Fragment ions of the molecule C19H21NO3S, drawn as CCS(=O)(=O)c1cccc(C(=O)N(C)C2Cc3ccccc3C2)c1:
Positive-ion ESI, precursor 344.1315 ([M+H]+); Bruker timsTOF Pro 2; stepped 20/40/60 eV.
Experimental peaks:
91.0547, 0.162 (C7H7+)
104.0259, 0.023 (C7H4O+)
105.0338, 0.036 (C7H5O+)
115.0545, 0.385 (C9H7+)
117.0702, 1.000 (C9H9+)
135.0683, 0.098 (C8H9NO+)
153.0009, 0.032 (C7H5O2S+)
168.9959, 0.022 (C7H5O3S+)
182.0274, 0.090 (C8H8NO2S+)
197.0275, 0.096 (C9H9O3S+)
200.0382, 0.041 (C8H10NO3S+)
228.0694, 0.521 (C10H14NO3S+)
344.1321, 0.485 (C19H22NO3S+)
CCS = 187.3
